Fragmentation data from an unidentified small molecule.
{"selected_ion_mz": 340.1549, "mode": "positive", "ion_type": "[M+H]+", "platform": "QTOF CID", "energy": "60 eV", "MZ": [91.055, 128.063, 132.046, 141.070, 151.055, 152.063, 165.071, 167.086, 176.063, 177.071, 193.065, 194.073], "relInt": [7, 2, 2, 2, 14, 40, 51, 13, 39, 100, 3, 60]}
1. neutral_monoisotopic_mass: 339.1471
2. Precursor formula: C20H22NO4+
3. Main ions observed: 194.073 C14H10O+; 193.065 C14H9O+; 177.071 C14H9+; 176.063 C14H8+; 167.086 C13H11+; 165.071 C13H9+; 91.055 C7H7+
4. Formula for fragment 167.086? C13H11+
5. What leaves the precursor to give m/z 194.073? C6H12NO3
6. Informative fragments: 91.055 = benzyl/tropylium
7. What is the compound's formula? C20H21NO4
8. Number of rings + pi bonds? 11
9. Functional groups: carboxylic acid, amide, benzene ring, morpholine
10. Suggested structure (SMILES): c1(C(=O)N2CCOC(CC(=O)O)C2)ccccc1Cc1ccccc1
